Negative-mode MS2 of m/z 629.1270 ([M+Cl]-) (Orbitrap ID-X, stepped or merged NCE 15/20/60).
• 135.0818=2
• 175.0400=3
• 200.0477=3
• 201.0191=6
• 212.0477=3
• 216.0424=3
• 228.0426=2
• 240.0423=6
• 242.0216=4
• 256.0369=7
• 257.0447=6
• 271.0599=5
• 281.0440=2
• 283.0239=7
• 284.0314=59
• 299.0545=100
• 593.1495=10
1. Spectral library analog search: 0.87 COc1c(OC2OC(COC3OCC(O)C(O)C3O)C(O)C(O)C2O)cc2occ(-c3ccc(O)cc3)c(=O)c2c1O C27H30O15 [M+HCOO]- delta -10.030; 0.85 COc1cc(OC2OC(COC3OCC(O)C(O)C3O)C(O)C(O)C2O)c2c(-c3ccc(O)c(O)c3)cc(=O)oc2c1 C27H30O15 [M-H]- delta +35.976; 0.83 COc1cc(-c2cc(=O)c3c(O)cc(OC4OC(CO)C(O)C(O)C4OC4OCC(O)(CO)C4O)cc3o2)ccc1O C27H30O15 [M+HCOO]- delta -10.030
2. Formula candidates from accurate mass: C27H30O15 (-1.5 ppm), C16H33ClF2N4O15 (-3.9 ppm), C22H33Cl2F4N4O4P (+3.9 ppm), C23H25F2N8O7P (+4.1 ppm), C33H30F3O3PS (-4.9 ppm); 449 CHNOPSFCl formulas within 5 ppm
3. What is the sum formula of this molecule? C27H30O15
4. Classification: Coumarin glycosides
5. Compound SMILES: COc1cc(OC2OC(COC3OCC(O)(CO)C3O)C(O)C(O)C2O)c2c(-c3ccc(O)c(O)c3)cc(=O)oc2c1
6. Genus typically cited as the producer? Hintonia
